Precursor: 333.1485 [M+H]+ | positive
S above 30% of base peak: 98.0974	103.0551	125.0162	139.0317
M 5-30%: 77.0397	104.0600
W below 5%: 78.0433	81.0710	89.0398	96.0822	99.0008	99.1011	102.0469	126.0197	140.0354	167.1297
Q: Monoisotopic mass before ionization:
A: 332.1404
Q: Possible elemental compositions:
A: C17H21ClN4O (+2.5 ppm), C10H18ClFN10 (+7.2 ppm), C14H25ClN4OS (-7.6 ppm); 58 CHNOPSFCl formulas within 10 ppm
Q: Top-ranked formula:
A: C17H21ClN4O
Q: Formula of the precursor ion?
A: C17H22ClN4O+
Q: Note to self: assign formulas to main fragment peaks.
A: 139.0317 C8H8Cl+, 125.0162 C7H6Cl+, 103.0551 C8H7+
Q: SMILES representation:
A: O=C(CCc1ccccc1Cl)N1CCCC(Cn2cncn2)C1
Q: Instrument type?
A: Bruker timsTOF Pro 2
Q: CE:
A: 60 eV
Q: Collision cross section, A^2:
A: 170.7
